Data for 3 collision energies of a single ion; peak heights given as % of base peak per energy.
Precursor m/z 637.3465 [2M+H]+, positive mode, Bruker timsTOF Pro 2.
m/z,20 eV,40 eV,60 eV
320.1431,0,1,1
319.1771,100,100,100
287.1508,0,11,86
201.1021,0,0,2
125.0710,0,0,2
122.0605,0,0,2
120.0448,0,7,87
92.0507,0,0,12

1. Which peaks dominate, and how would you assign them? 319.1771 C16H23N4O3+, 287.1508 C15H19N4O2+, 120.0448 C7H6NO+, 92.0507 C6H6N+
2. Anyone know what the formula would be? C16H22N4O3
3. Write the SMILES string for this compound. COCCN1C(=O)NC2CN(C(=O)c3cccnc3C)CCC21
